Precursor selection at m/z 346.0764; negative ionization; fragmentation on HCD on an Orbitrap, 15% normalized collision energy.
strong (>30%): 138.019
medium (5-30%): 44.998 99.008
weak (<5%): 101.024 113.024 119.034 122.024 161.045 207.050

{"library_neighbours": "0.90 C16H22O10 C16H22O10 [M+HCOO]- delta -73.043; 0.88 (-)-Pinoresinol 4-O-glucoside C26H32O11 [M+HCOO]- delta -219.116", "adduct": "[M+HCOO]-", "formula": "C12H15NO8", "rdbe": "6", "smiles": "O=[N+]([O-])c1ccccc1OC1OC(CO)C(O)C(O)C1O"}
